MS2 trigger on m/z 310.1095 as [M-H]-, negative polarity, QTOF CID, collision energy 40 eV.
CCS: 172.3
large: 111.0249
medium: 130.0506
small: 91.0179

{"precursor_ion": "C15H17FNO5-", "formula": "C15H18FNO5", "smiles": "O=C(O)C1COCCN1C(=O)CCCOc1ccc(F)cc1"}
